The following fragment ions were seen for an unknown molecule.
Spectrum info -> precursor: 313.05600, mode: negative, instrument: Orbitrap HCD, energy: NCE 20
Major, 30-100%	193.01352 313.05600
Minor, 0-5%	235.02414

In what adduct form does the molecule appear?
[M-H]-
Which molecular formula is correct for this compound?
C13H14O9
Can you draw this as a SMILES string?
O=C1OC2C(OC(CO)C(O)C2O)c2c1cc(O)c(O)c2O
Name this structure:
Norbergenin
